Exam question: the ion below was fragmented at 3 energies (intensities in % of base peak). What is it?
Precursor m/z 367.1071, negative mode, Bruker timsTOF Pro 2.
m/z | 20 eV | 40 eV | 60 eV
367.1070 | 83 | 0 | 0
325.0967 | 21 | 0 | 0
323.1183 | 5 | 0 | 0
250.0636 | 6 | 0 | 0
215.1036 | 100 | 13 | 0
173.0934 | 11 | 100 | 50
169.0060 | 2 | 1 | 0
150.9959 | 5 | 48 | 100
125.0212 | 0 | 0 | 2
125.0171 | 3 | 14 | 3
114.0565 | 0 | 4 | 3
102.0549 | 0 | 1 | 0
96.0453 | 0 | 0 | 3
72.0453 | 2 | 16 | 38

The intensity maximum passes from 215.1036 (C9H15N2O4-) at low energy to 150.9959 (C8H4ClO-) at high energy.
What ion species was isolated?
[M-H]-
What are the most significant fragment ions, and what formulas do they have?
325.0967 C15H18ClN2O4-; 215.1036 C9H15N2O4-; 173.0934 C7H13N2O3-; 150.9959 C8H4ClO-; 125.0171 C7H6Cl-; 72.0453 C3H6NO-
Identify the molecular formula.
C17H21ClN2O5
Structure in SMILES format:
CC(=O)N(CC(=O)O)CC1CN(C(=O)Cc2cccc(Cl)c2)CCO1
